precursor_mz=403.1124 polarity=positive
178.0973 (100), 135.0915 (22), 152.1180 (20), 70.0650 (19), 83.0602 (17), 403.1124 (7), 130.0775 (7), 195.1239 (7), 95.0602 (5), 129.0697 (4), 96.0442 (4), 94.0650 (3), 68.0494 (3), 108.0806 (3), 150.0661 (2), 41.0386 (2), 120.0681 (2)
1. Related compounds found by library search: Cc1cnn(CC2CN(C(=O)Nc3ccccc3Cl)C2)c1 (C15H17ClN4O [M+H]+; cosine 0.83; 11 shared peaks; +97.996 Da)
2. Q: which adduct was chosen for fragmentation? [M+H]+
3. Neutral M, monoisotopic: 402.1055
4. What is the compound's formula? C19H23BrN4O
5. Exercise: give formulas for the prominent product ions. 178.0973 C9H12N3O+; 152.1180 C8H14N3+; 135.0915 C8H11N2+; 83.0602 C4H7N2+; 70.0650 C4H8N+
6. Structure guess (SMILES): Cc1cnn(C2CCN(C(=O)NCC3(c4cccc(Br)c4)CC3)C2)c1
7. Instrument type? Orbitrap ID-X
8. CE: NCE 20/30/60 merged
